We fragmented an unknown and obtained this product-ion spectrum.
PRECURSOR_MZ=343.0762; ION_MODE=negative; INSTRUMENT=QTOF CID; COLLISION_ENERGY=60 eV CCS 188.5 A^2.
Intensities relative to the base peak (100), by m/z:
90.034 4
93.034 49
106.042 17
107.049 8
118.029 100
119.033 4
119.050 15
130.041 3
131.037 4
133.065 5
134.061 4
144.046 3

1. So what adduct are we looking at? [M-H]-
2. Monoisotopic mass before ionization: 344.0831
3. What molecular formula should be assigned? C17H16N2O4S
4. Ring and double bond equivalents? 11
5. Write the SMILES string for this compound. O=S(=O)(Cc1noc2ccccc12)NC1COc2ccccc2C1
